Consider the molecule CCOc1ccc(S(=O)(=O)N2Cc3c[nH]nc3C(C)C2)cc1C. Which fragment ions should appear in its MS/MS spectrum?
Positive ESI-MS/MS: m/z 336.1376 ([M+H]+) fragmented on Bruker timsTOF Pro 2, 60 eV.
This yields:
- 77.040 (rel. int. 40) <C6H5+>
- 79.055 (rel. int. 21) <C6H7+>
- 91.055 (rel. int. 100) <C7H7+>
- 105.071 (rel. int. 18) <C8H9+>
- 106.042 (rel. int. 27)
- 109.077 (rel. int. 45) <C6H9N2+>
- 115.055 (rel. int. 18) <C9H7+>
- 123.045 (rel. int. 29)
